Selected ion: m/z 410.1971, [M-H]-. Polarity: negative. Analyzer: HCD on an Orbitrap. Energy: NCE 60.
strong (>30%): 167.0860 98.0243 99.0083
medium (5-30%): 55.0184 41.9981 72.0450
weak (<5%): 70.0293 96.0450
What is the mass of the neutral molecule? 411.2046. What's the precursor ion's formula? C24H28NO5-. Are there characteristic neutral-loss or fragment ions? 41.9981 = cyanate. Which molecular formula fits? C24H29NO5. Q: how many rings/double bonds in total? 11. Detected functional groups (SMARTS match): carboxylic acid; ester; amide; benzene ring. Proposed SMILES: CCOC(=O)C(C)CC(Cc1ccc(-c2ccccc2)cc1)NC(=O)CCC(=O)O. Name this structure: Sacubitril.
